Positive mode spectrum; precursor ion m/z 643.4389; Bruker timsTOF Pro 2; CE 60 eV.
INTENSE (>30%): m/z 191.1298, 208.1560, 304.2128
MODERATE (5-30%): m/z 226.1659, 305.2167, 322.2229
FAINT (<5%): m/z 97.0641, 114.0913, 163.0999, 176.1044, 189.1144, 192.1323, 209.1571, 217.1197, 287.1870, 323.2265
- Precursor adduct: [2M+H]+
- Elemental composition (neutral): C16H27N5O2
- Determine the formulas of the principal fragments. 322.2229 C16H28N5O2+, 304.2128 C16H26N5O+, 226.1659 C10H20N5O+, 208.1560 C10H18N5+, 191.1298 C10H15N4+
- How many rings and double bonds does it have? 6
- Output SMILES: N(C)(C)c1nnc(C2CC(O)C(CNC(=O)C3CC(C)C3)C2)[nH]1
